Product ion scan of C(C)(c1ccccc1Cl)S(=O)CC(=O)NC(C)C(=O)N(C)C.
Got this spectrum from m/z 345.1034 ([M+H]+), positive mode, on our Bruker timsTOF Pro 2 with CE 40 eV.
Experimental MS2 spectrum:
#Ion m/z,I
77.0384,8
103.0547,62
134.0275,17
139.0315,100
